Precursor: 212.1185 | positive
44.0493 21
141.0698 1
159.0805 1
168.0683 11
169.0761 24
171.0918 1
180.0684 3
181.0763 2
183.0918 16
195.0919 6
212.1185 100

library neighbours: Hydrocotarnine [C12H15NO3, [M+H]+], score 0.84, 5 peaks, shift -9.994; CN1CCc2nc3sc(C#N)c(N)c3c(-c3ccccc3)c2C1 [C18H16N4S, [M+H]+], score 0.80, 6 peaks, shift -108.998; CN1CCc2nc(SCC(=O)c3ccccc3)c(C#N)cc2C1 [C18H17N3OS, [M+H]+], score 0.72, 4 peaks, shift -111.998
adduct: [M+H]+
formula: C13H13N3
class: Organoheterocyclic compounds / Benzazepines
smiles: c1cnc2cc3c(cc2n1)C1CNCC3C1
name: Varenicline
instrument: Orbitrap ID-X
collision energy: merged NCE 20/45/60
